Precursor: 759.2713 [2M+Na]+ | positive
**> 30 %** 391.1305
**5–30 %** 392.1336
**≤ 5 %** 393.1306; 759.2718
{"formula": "C17H24N2O5S", "instrument": "Bruker timsTOF Pro 2", "collision_energy": "20 eV", "ccs": "261.7"}
